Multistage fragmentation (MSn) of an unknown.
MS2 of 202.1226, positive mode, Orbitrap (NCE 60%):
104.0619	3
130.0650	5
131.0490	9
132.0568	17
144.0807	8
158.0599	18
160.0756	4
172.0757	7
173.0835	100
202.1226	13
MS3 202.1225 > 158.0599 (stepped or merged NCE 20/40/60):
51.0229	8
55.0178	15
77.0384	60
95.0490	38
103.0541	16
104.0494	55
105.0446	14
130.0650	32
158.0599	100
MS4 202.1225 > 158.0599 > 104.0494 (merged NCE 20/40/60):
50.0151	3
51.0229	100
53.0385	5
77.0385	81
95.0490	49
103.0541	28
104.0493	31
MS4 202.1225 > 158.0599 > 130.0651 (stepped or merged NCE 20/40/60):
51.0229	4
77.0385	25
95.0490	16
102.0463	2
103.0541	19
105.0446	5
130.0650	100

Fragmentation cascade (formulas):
C13H16NO+ -(C3H8)-> C10H8NO+ -(C3H2O)-> C7H6N+
C13H16NO+ -(C3H8)-> C10H8NO+ -(CO)-> C9H8N+
ADDUCT: [M+H]+
FORMULA: C13H15NO
SMILES: CCCc1cc(=O)c2ccccc2n1C
NAME: Leptomerine
REPORTED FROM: Haplophyllum griffithianum
